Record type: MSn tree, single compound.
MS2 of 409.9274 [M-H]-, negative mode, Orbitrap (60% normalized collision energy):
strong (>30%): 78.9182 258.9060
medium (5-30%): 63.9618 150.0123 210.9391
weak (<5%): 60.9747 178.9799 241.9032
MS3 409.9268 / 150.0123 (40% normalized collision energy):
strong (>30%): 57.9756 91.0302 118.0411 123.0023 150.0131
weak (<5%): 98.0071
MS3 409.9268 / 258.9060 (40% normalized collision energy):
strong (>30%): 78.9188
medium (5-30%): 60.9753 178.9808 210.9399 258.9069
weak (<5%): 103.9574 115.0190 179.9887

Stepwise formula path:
C14H9BrN3O3S2-, minus C8H5BrO3S gives C6H4N3S-
C14H9BrN3O3S2-, minus C6H5N3S gives C8H4BrO3S-
Question: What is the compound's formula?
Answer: C14H10BrN3O3S2
Question: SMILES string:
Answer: O=C(CS(=O)(=O)c1ccc(Br)cc1)Nc1cccc2nsnc12
